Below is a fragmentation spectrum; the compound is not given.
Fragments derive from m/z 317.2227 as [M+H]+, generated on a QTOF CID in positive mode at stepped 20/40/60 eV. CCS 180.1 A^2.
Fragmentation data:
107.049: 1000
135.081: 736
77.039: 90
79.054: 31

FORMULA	C19H28N2O2
SMILES	C1C(C)C(NCc2ccc(OCC)cc2)CCN1C(=O)C1CC1
